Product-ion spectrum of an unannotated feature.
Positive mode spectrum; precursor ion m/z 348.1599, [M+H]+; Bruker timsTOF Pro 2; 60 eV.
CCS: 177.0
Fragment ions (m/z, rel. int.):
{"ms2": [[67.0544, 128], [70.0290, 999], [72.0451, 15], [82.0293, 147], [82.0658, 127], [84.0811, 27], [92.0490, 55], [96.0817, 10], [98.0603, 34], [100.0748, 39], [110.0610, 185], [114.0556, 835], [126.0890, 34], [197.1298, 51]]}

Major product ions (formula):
114.0556 C5H8NO2+, 82.0658 C5H8N+, 82.0293 C4H4NO+, 70.0290 C3H4NO+, 67.0544 C5H7+
m/z 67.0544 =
C5H7+
Formula:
C14H25N3O5S
Ring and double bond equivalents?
4
Substructures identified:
sulfonamide; urea; piperidine; morpholine
Which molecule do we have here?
4-[3-(morpholine-4-sulfonyl)piperidine-1-carbonyl]morpholine
SMILES:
O=C(N1CCOCC1)N1CCCC(S(=O)(=O)N2CCOCC2)C1
